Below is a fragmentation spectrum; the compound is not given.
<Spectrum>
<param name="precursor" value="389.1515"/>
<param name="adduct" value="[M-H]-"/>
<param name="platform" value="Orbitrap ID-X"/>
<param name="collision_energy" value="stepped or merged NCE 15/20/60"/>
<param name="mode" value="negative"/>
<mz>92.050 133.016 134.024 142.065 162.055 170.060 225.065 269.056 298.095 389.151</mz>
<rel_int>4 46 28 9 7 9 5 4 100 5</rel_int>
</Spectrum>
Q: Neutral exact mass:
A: 390.1580
Q: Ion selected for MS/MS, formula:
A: C23H21N2O4-
Q: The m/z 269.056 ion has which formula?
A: C14H9N2O4-
Q: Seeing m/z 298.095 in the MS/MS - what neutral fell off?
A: C7H7
Q: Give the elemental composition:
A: C23H22N2O4
Q: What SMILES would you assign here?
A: O(Cc1ccccc1)c1ccc(C=NNc2ccccc2C(=O)O)cc1OCC
Q: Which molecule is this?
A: 2-{2-[4-(benzyloxy)-3-ethoxybenzylidene]hydrazino}benzoic acid
